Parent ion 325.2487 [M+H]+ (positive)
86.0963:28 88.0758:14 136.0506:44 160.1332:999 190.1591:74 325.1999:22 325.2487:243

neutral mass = 324.2413
formula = C18H32N2O3
fragments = 160.1332 C8H18NO2+
smiles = COCC1CN(C(=O)NCC2(C3CCC3)CCC2)CC(C)(C)O1
instrument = Orbitrap ID-X
collision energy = NCE 20
